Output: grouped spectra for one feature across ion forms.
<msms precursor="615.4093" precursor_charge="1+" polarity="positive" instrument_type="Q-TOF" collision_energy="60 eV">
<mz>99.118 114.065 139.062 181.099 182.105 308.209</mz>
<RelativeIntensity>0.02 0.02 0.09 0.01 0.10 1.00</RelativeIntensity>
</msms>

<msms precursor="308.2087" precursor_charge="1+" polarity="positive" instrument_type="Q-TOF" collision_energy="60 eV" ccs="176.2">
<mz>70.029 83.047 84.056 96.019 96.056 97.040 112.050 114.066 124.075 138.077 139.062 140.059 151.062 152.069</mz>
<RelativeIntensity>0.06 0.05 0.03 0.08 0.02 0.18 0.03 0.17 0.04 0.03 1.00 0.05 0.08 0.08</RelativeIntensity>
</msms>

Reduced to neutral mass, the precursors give 307.2010 from 615.4093 as [2M+H]+, 307.2014 from 308.2087 as [M+H]+.
Formula	C15H25N5O2
Fragments	from the [2M+H]+ precursor, 308.209 C15H26N5O2+; 182.105 C7H12N5O+; 139.062 C5H7N4O+
Smiles	CCCCC(CC)C(=O)N(C)Cc1nnc2n1CCNC2=O
Name	2-ethyl-N-methyl-N-({8-oxo-5H,6H,7H,8H-[1,2,4]triazolo[4,3-a]pyrazin-3-yl}methyl)hexanamide
